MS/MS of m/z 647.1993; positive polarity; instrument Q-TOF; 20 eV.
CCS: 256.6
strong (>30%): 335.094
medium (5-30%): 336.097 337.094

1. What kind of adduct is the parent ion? [2M+Na]+
2. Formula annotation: C16H16N4OS
3. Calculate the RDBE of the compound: 11
